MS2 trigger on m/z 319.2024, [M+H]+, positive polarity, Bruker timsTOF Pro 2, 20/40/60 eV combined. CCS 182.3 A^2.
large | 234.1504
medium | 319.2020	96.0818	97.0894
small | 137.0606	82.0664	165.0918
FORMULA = C18H26N2O3
FRAGMENTS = 234.1504 C14H20NO2+; 137.0606 C8H9O2+; 97.0894 C6H11N+; 96.0818 C6H10N+; 82.0664 C5H8N+
SMILES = CCOc1ccc(OCCN2CCCC2C(=O)NC2CC2)cc1
NAME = N-cyclopropyl-1-[2-(4-ethoxyphenoxy)ethyl]pyrrolidine-2-carboxamide
